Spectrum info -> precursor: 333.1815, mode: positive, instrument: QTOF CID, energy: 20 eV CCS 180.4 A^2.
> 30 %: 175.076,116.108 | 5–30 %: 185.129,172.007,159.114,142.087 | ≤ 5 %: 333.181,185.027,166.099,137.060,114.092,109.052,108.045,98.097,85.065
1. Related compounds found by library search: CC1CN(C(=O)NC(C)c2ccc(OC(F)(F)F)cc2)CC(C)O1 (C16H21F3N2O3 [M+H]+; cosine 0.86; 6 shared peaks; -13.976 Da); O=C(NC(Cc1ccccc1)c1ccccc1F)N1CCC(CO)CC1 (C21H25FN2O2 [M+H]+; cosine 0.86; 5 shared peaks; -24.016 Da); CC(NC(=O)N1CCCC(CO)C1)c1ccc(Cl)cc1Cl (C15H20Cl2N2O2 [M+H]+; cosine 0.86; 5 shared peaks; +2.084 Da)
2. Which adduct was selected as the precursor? [M+H]+
3. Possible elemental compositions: C18H24N2O4 (+1.9 ppm), C18H24F4O (-6.3 ppm), C8H26Cl2N10 (+7.0 ppm); 35 CHNOPSFCl formulas within 10 ppm
4. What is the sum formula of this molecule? C18H24N2O4
5. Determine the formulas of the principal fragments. 175.076 C11H11O2+, 142.087 C7H12NO2+, 116.108 C6H14NO+
6. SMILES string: COc1cccc2cc(C(C)NC(=O)N(C)CC3CCCO3)oc12
